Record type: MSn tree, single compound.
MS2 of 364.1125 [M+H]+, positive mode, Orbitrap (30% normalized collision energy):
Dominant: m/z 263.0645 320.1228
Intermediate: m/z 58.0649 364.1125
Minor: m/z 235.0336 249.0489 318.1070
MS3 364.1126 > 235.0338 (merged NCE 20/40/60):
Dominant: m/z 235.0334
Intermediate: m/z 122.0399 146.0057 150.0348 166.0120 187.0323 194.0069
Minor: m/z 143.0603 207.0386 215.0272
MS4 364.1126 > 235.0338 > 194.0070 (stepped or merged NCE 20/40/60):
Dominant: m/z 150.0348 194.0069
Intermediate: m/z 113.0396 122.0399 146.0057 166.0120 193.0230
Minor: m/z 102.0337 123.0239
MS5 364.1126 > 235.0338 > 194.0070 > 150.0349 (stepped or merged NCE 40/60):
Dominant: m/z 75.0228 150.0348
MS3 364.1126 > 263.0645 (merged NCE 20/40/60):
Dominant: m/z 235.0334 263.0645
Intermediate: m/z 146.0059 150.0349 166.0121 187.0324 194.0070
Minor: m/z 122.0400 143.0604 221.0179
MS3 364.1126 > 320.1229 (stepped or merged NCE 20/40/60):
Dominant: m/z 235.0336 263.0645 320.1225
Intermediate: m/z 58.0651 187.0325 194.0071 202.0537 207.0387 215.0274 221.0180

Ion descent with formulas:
C17H19FN3O3S+ -(C6H11NO2)-> C11H8FN2OS+ -(C2H3N)-> C9H5FNOS+ -(CS)-> C8H5FNO+
C17H19FN3O3S+ -(C4H7NO2)-> C13H12FN2OS+
C17H19FN3O3S+ -(CO2)-> C16H19FN3OS+
1. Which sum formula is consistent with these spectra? C17H18FN3O3S
2. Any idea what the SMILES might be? CN1CCN(c2c(F)cc3c(=O)c(C(=O)O)cn4c3c2SCC4)CC1
3. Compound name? Rufloxacin
